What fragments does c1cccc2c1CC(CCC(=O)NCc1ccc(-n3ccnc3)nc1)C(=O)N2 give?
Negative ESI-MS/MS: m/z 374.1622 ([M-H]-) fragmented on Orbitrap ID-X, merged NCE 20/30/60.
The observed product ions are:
strong (>30%): 67.0296 144.0562 146.0605 158.0605 172.0873 227.0932 374.1617
medium (5-30%): 41.9981 144.0448 215.0932 356.1513
weak (<5%): 82.0293 121.0765 145.0764 171.0557 200.0711
